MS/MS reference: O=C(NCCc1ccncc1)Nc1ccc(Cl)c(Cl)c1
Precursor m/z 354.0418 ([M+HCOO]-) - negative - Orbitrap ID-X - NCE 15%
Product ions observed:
mz: 41.9980 | rel: 15 | assignment: CNO-
mz: 159.9719 | rel: 11 | assignment: C6H4Cl2N-
mz: 202.9775 | rel: 40 | assignment: C7H5Cl2N2O-
mz: 308.0353 | rel: 100 | assignment: C14H12Cl2N3O-
